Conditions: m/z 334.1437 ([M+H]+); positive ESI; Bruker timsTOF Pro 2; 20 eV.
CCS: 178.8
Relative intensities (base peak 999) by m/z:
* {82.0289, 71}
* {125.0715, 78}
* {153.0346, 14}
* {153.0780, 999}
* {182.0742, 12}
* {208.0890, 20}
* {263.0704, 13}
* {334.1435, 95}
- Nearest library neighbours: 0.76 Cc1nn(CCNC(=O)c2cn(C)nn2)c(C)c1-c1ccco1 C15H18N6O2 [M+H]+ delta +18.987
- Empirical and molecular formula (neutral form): C16H20ClN5O
- Key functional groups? amide, aniline nitrogen, benzene ring, piperazine, aryl chloride
- Suggested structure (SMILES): Cn1cc(C(=O)N2CCN(c3ccc(Cl)cc3)CC2(C)C)nn1
